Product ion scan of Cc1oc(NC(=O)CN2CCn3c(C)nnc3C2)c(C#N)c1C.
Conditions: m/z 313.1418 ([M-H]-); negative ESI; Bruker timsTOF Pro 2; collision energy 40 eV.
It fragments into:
strong (>30%): 134.049 218.094 108.047
medium (5-30%): 313.145 96.057 133.042 120.032 82.030
CCS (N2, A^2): 182.6
